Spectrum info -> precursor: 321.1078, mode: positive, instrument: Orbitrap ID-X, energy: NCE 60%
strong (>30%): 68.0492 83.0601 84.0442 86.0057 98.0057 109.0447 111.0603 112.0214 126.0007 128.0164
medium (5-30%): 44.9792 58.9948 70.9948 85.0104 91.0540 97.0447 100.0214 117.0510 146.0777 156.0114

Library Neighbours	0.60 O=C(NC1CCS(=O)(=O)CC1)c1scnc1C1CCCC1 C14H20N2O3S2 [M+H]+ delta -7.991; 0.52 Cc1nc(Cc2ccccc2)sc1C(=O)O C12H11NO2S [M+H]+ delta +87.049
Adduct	[M+H]+
Formula	C13H18F2N2O3S
Fragments	98.0057 C4H4NS+, 86.0057 C3H4NS+, 68.0492 C4H6N+
Smiles	COCc1ncc(C(=O)NCC2(O)CCC(F)(F)CC2)s1
